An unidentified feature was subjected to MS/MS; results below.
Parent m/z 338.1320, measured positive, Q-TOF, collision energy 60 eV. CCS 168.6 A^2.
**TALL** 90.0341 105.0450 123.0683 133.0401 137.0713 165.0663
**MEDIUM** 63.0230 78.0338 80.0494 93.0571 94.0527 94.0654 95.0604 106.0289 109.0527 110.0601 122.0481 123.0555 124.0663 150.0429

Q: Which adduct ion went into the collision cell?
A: [M+H]+
Q: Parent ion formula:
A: C16H18F2N3O3+
Q: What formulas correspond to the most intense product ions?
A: 165.0663 C8H9N2O2+; 137.0713 C7H9N2O+; 133.0401 C7H5N2O+; 123.0683 C7H9NO+; 105.0450 C6H5N2+
Q: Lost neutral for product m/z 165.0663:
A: C8H9F2NO
Q: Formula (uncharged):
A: C16H17F2N3O3
Q: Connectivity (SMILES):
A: COc1cc(CNC(=O)NCCOc2ccc(F)c(F)c2)ccn1
